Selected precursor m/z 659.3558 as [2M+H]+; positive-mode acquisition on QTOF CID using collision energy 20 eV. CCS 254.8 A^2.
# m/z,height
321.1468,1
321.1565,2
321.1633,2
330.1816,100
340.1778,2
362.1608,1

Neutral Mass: 329.1739
Formula: C18H23N3O3
Precursor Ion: C36H47N6O6+
